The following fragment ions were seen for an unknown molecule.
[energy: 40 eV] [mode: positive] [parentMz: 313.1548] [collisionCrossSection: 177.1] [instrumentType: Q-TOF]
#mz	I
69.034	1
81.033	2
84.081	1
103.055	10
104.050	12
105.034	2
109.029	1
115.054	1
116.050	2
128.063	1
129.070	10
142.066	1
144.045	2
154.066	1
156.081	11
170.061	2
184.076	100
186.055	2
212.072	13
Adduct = [M+H]+
Precursor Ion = C18H21N2O3+
Fragments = 212.072 C13H10NO2+, 184.076 C12H10NO+, 156.081 C11H10N+
Formula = C18H20N2O3
Groups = amide; alcohol; benzene ring; piperidine
Smiles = O=C(c1nc(-c2ccccc2)oc1C1CC1)N1CCC(O)CC1
